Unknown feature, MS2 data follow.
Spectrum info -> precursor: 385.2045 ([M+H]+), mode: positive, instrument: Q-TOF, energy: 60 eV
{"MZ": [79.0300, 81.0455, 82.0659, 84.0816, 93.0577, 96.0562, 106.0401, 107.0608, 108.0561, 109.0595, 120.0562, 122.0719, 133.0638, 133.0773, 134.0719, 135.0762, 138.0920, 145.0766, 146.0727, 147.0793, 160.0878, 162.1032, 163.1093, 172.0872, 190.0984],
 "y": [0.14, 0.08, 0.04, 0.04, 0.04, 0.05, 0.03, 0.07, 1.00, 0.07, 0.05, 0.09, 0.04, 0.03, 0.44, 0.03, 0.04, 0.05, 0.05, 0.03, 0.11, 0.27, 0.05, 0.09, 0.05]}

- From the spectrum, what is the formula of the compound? C21H25FN4O2
- Give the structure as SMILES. O=C(C1CCN(c2cnccn2)CC1)N1CCC(Oc2ccc(F)cc2)CC1
- Library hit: 2-{4-[4-(4-fluorophenoxy)piperidine-1-carbonyl]piperidin-1-yl}pyrazine
